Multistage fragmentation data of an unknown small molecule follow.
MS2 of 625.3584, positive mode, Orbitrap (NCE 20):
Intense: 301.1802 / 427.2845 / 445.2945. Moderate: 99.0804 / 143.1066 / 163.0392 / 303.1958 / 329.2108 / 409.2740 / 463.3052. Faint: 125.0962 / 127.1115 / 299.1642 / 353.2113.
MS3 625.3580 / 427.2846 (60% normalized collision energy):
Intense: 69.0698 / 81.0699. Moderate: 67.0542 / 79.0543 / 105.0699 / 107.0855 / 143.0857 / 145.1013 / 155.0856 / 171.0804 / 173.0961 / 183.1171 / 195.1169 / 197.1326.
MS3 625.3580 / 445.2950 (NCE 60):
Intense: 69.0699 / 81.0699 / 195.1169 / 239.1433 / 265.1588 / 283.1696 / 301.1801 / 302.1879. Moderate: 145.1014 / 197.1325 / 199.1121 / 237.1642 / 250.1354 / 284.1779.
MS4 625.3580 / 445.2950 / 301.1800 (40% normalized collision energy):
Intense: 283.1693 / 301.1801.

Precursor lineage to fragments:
C33H53O11+, minus C6H14O7 gives C27H39O4+
C33H53O11+, minus C6H12O6 gives C27H41O5+, minus C8H16O2 gives C19H25O3+
adduct	[M+H-H2O]+
formula	C33H54O12
class	Steroids and steroid derivatives / Bile acids, alcohols and derivatives
smiles	C1(=O)C=C2C(CCC3(C)C(C(C)(O)C(O)CCC(C)(C)OC4OC(CO)C(O)C(O)C4O)CCC23O)C2(C)CC(O)C(O)CC12
